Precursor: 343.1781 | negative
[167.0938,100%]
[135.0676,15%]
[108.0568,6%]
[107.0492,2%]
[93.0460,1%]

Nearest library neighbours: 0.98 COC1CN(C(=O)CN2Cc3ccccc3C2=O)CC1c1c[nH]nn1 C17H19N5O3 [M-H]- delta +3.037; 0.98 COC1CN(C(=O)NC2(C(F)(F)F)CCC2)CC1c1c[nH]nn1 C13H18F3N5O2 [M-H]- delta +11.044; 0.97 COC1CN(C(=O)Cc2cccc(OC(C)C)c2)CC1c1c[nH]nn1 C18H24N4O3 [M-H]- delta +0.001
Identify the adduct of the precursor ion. [M-H]-
Computed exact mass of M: 344.1848
Which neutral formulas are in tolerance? C13H27F3N4OS (-1.1 ppm), C18H24N4O3 (+1.6 ppm), C17H29ClN2O3 (-3.8 ppm), C18H24F4N2 (-6.3 ppm); 43 CHNOPSFCl formulas within 10 ppm
What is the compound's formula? C18H24N4O3
Ion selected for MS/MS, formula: C18H23N4O3-
Note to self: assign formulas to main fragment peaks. 167.0938 C7H11N4O-, 135.0676 C6H7N4-, 108.0568 C5H6N3-
Molecular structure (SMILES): CCCOc1cccc(CC(=O)N2CC(OC)C(c3c[nH]nn3)C2)c1
MS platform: Bruker timsTOF Pro 2
Which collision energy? 40 eV
CCS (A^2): 192.5
